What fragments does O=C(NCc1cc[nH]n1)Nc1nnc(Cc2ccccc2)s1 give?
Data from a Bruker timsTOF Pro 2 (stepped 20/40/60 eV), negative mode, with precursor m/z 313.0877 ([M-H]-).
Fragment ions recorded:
mz <- c(72.985, 122.035, 190.044)
intensity <- c(71, 255, 999)
CCS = 190.2
